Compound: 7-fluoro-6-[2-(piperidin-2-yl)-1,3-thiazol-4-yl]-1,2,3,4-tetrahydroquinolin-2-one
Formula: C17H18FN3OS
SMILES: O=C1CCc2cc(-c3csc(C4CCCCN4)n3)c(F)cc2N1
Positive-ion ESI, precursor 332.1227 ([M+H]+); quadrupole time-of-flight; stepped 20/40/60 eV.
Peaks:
249.0498; 100 C12H10FN2OS+
84.0808; 77 C5H10N+
207.0393; 7 C10H8FN2S+
251.0470; 6
202.0322; 4
195.0393; 4
180.0280; 4
178.0667; 3
CCS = 184.2
